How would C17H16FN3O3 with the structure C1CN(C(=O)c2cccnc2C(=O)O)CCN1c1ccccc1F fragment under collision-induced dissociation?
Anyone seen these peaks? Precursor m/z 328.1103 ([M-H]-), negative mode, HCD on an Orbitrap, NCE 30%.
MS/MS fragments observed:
92.050:5[C6H6N-] 131.061:5[C8H7N2-] 133.077:9[C8H9N2-] 136.056:5[C8H7FN-] 147.056:30[C8H7N2O-] 159.092:100[C10H11N2-] 264.113:6[C16H14N3O-]
